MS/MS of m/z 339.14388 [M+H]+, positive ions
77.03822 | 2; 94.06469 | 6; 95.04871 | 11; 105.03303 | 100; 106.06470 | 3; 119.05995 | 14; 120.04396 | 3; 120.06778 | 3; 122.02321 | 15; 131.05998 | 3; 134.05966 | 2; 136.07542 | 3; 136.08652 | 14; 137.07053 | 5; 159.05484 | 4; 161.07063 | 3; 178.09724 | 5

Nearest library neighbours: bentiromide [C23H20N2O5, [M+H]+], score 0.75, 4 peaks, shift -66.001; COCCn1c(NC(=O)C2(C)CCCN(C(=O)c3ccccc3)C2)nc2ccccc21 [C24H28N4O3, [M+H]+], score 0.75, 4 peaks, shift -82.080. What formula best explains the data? C18H18N4O3. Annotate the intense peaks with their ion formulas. 178.09724 C9H12N3O+, 136.08652 C7H10N3+, 119.05995 C7H7N2+, 105.03303 C7H5O+, 94.06469 C6H8N+. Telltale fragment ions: 105.03303 = benzoyl. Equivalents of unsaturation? 12. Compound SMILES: c1ccc(C(=O)NCC(=O)NN=Cc2ccc(NC(C)=O)cc2)cc1. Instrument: Orbitrap ID-X. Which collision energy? NCE 60.
